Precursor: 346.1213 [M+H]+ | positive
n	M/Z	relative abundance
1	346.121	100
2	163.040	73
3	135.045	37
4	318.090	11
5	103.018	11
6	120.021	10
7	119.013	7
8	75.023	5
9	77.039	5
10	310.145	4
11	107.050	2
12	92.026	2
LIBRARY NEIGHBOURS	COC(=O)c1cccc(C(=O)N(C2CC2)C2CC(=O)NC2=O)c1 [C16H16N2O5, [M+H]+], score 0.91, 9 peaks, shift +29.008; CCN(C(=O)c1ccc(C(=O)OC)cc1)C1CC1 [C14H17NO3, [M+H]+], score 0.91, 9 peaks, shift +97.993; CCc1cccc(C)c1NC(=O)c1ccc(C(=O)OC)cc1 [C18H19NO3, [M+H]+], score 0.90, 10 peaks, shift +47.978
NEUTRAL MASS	345.1132
FORMULA	C19H20ClNO3
FRAGMENTS	318.090 C17H17ClNO3+; 310.145 C19H20NO3+; 163.040 C9H7O3+; 135.045 C8H7O2+; 119.013 C7H3O2+; 103.018 C7H3O+; 77.039 C6H5+; 75.023 C6H3+
NEUTRAL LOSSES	C2H4 (ethylene) to 318.090, ClH (hydrogen chloride) to 310.145
SMILES	CCc1ccc(Cl)c(CC)c1NC(=O)c1cccc(C(=O)OC)c1
NAME	methyl 3-[(3-chloro-2,6-diethylphenyl)carbamoyl]benzoate
INSTRUMENT	Bruker timsTOF Pro 2
COLLISION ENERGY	stepped 20/40/60 eV
CCS	184.2
